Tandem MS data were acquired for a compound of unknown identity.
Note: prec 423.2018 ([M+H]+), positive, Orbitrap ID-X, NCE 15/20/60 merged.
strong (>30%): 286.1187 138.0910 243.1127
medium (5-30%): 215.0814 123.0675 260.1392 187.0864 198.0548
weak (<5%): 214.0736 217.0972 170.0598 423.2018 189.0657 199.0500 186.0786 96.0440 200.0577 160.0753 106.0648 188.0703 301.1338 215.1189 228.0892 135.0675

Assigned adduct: [M+H]+. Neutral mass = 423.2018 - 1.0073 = 422.1945 Da.
Mass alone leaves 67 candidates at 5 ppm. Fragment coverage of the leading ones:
C18H27ClN8O2 -0.1 ppm, 100%
C17H27N8O3P +0.4 ppm, 100%
C18H35ClN4OS2 +1.0 ppm, 91%
C16H23FN10O3 +1.6 ppm, 100%
C23H26N4O4 -2.1 ppm, 100%
Parsimony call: C23H26N4O4 (-2.1 ppm, RDBE 13) beats C18H27ClN8O2, which covers the fragments equally but needs more heteroatom kinds.
Annotated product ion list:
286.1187 C15H16N3O3+, loss of C8H11NO
260.1392 C14H18N3O2+, loss of C9H9NO2
243.1127 C14H15N2O2+, loss of C9H12N2O2
215.0814 C12H11N2O2+, loss of C11H16N2O2
138.0910 C8H12NO+, loss of C15H15N3O3
Substructure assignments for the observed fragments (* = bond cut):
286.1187 *C(=O)NCCn1nc(-c2ccc(OCC)cc2)ccc1=O
260.1392 *NCCn1nc(-c2ccc(OCC)cc2)ccc1=O
243.1127 *CCn1nc(-c2ccc(OCC)cc2)ccc1=O
215.0814 *n1nc(-c2ccc(OCC)cc2)ccc1=O
Assigned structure CCOc1ccc(-c2ccc(=O)n(CCNC(=O)Nc3cc(C)ccc3OC)n2)cc1; molecular formula C23H26N4O4.
